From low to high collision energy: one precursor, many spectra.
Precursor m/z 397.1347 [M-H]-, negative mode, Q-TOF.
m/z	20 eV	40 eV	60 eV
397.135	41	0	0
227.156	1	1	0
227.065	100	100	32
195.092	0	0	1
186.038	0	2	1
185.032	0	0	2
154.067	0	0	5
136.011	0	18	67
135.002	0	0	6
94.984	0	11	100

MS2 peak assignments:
227.065 C13H11N2S-, 136.011 C6H4N2S-
Composition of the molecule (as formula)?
C20H22N4O3S
Tentative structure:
COC(=O)N1CCC(NC(=O)c2cc3c(C)nn(-c4ccccc4C)c3s2)C1
What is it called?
methyl 3-[3-methyl-1-(2-methylphenyl)-1H-thieno[2,3-c]pyrazole-5-amido]pyrrolidine-1-carboxylate
